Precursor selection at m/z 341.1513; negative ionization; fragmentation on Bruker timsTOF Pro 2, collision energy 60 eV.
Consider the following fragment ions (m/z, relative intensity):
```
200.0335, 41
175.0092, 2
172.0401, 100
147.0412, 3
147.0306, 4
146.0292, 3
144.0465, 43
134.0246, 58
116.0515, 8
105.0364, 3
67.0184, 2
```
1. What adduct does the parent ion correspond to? [M-H]-
2. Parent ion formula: C19H21N2O4-
3. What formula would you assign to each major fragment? 172.0401 C10H6NO2-, 144.0465 C9H6NO-, 134.0246 C7H4NO2-
4. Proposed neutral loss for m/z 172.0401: C9H15NO2
5. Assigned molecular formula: C19H22N2O4
6. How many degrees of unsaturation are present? 10
7. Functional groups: amide; benzene ring; furan
8. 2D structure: O=C(Nc1cccc(OCC(=O)N2CCCCCC2)c1)c1ccco1
